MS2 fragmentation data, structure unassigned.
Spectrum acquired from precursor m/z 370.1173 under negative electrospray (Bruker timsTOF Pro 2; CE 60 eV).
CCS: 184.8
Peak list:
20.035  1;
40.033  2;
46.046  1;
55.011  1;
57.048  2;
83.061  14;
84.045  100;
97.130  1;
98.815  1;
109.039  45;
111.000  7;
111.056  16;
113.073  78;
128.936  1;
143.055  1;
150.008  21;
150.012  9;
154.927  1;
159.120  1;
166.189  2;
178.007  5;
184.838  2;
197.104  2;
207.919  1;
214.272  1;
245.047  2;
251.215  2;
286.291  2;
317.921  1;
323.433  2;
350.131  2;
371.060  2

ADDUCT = [M+HCOO]-
NEUTRAL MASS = 325.1193
PRECURSOR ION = C16H21ClN3O5-
FRAGMENTS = 113.073 C5H9N2O-; 111.056 C5H7N2O-; 109.039 C5H5N2O-; 84.045 C4H6NO-; 83.061 C4H7N2-
FORMULA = C15H20ClN3O3
RDBE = 7
SMILES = COC(CNC(=O)N1CCNC(=O)C1C)c1ccc(Cl)cc1
